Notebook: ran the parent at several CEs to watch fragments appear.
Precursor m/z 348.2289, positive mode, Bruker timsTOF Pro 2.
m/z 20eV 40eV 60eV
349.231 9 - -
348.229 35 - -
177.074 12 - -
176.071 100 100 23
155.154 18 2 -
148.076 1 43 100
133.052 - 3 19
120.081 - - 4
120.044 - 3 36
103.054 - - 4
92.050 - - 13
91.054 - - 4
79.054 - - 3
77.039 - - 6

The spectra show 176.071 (C10H10NO2+) as the strongest signal at low energy, with 148.076 (C9H10NO+) taking its place at high energy.
- What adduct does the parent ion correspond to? [M+H]+
- Empirical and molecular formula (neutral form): C19H29N3O3
- Elucidated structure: CC1CN(CC(C)(C)O)CCN1C(=O)c1ccc2c(c1)N(C)CCO2
